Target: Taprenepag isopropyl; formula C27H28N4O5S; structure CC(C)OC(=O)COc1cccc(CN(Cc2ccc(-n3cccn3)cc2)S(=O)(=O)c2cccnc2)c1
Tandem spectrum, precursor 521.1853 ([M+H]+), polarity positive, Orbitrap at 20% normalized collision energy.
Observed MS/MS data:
mz = [157.076,165.055,192.066,335.069,479.141,521.187];
relInt = [1.00,0.38,0.15,0.14,0.91,0.53];
